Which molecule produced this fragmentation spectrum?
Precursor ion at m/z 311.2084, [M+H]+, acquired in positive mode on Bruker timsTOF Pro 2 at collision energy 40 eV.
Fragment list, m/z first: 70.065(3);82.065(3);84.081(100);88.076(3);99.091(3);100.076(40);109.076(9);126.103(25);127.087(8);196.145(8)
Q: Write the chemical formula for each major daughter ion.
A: 196.145 C10H18N3O+; 127.087 C6H11N2O+; 126.103 C6H12N3+; 109.076 C6H9N2+; 100.076 C5H10NO+; 84.081 C5H10N+; 82.065 C5H8N+
Q: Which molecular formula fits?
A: C15H26N4O3
Q: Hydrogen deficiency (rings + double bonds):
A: 5
Q: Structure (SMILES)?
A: CC(C)c1nc(CNC(C(=O)N2CCOCC2)C(C)C)no1
Q: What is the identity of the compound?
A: 3-methyl-1-(morpholin-4-yl)-2-({[5-(propan-2-yl)-1,2,4-oxadiazol-3-yl]methyl}amino)butan-1-one
